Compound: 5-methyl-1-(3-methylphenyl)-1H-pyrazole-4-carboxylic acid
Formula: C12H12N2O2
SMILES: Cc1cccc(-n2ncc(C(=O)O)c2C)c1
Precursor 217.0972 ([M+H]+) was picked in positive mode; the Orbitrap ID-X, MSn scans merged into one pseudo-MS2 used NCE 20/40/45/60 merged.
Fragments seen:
strong (>30%): 89.0385 [C7H5+] 91.0542 [C7H7+] 117.0573 130.0652 131.0729 132.0807 173.1074 [C11H13N2+] 217.0973 [C12H13N2O2+]
medium (5-30%): 51.0229 63.0229 65.0385 77.0385 [C6H5+] 90.0464 [C7H6+] 95.0491 103.0542 133.0760
